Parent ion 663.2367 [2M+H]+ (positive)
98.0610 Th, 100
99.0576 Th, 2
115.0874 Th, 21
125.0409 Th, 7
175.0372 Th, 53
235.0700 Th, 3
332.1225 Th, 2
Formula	C14H16F3N3O3
Precursor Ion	C28H33F6N6O6+
Fragments	115.0874 C5H11N2O+; 98.0610 C5H8NO+
Groups	lactam; urea; benzene ring; aryl fluoride
Smiles	CN1CC(NC(=O)NCc2ccc(OC(F)F)cc2F)CC1=O
Name	1-{[4-(difluoromethoxy)-2-fluorophenyl]methyl}-3-[(3S)-1-methyl-5-oxopyrrolidin-3-yl]urea
Instrument	Bruker timsTOF Pro 2
Collision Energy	60 eV
Ccs	226.4
